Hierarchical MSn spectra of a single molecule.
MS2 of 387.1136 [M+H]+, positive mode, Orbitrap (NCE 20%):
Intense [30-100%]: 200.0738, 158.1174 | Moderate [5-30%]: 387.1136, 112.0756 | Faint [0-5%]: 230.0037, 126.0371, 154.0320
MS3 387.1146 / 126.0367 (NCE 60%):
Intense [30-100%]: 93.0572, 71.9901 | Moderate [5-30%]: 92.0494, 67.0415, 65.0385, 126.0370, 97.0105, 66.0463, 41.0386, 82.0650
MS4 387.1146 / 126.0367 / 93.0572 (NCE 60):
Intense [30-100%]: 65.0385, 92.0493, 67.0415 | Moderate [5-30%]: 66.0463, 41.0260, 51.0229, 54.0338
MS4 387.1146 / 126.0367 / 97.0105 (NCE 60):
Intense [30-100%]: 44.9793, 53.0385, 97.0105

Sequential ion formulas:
C17H24ClN2O4S+, minus C11H16ClNO4 gives C6H8NS+, minus HS gives C6H7N+
C17H24ClN2O4S+, minus C11H16ClNO4 gives C6H8NS+, minus CH3N gives C5H5S+
Q: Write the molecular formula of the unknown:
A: C17H23ClN2O4S
Q: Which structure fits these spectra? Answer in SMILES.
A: CCOC(=O)C1CCN(C(=S)Nc2cc(OC)c(Cl)cc2OC)CC1
Q: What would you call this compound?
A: ethyl 1-[(4-chloro-2,5-dimethoxyphenyl)carbamothioyl]piperidine-4-carboxylate
